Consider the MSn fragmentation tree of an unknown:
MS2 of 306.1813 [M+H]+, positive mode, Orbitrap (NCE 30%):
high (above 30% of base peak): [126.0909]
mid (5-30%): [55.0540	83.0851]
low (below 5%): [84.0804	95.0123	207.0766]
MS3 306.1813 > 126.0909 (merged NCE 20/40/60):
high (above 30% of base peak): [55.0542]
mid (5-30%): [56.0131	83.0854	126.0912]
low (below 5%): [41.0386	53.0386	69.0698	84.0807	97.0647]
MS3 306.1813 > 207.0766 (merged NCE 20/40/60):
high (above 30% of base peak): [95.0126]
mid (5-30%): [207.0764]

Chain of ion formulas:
C16H24N3O3+ -(C9H12N2O2)-> C7H12NO+
C16H24N3O3+ -(C6H13N)-> C10H11N2O3+
formula	C16H23N3O3
smiles	CC1CCN(C(=O)N2CCN(C(=O)c3ccco3)CC2)CC1
